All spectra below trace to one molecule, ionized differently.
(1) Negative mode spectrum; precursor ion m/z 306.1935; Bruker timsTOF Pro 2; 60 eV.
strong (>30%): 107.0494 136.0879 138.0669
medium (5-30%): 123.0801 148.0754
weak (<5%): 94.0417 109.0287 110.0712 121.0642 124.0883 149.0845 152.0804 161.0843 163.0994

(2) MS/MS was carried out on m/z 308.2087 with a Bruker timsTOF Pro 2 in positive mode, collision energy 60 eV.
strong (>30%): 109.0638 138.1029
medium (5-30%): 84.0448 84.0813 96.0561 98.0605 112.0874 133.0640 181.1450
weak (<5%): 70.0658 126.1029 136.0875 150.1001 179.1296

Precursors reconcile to 307.2008 from 306.1935 as [M-H]-; 307.2014 from 308.2087 as [M+H]+.
Formula	C15H25N5O2
Fragments	from the [M+H]+ precursor, 138.1029 C7H12N3+, 98.0605 C5H8NO+, 96.0561 C4H6N3+, 84.0813 C5H10N+, 84.0448 C4H6NO+
Smiles	CCCc1n[nH]c(C2CN(CC(=O)N3CCCC3)CCO2)n1
Name	2-[2-(3-propyl-1H-1,2,4-triazol-5-yl)morpholin-4-yl]-1-(pyrrolidin-1-yl)ethan-1-one
